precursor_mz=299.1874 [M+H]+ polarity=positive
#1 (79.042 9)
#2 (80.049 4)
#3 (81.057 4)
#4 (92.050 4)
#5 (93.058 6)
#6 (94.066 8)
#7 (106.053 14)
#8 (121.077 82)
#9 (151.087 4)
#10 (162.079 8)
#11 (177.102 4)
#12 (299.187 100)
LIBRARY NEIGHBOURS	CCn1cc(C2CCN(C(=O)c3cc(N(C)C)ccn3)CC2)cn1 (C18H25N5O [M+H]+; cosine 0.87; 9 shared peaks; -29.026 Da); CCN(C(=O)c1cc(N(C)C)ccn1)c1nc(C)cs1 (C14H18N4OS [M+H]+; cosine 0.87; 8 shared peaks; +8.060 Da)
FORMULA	C17H22N4O
FRAGMENTS	177.102 C10H13N2O+, 162.079 C9H10N2O+, 151.087 C8H11N2O+, 121.077 C7H9N2+, 106.053 C6H6N2+, 92.050 C6H6N+, 80.049 C5H6N+, 79.042 C5H5N+
GROUPS	amide; aniline nitrogen; benzene ring; pyridine
SMILES	c1cccc(N(C)C)c1N(C)C(=O)c1cc(N(C)C)ccn1
INSTRUMENT	Bruker timsTOF Pro 2
COLLISION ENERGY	stepped 20/40/60 eV
CCS	165.3
